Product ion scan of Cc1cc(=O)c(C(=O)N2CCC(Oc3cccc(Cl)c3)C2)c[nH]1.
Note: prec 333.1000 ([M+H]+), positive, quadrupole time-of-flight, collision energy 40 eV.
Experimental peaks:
136.040(100) C7H6NO2+, 198.069(20) C10H13ClNO+, 92.050(8) C6H6N+, 108.045(5) C6H6NO+, 80.050(5) C5H6N+, 70.066(5) C4H8N+, 154.050(3)
Ion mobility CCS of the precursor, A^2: 176.9
